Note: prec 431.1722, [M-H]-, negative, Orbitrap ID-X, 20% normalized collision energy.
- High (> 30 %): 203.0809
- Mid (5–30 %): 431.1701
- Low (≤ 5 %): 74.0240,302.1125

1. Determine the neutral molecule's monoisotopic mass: 432.1798
2. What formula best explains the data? C24H24N4O4
3. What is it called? (2S)-3-(1H-Indol-3-YL)-2-((2-(3-(4-methoxyphenyl)-5-methyl-1H-pyrazol-4-YL)acetyl)amino)propanoic acid
4. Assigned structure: [nH]1cc(CC(NC(=O)Cc2c(-c3ccc(OC)cc3)n[nH]c2C)C(=O)O)c2ccccc12
